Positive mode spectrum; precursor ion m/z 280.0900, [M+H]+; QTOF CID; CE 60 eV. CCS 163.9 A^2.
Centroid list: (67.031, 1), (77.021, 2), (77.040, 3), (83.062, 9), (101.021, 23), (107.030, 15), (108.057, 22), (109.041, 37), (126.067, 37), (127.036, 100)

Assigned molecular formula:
C13H11F2N3O2
Structure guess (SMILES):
Cc1cc(NC(=O)Cc2ccc(F)c(F)c2)nc(=O)[nH]1
